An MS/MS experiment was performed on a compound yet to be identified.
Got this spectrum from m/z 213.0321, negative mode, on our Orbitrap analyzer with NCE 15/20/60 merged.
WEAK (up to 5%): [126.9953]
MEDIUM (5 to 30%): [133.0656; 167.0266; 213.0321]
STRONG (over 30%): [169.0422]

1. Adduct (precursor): [M-H]-
2. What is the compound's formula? C10H11ClO3
3. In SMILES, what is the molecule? CCC(O)(C(=O)O)c1cccc(Cl)c1
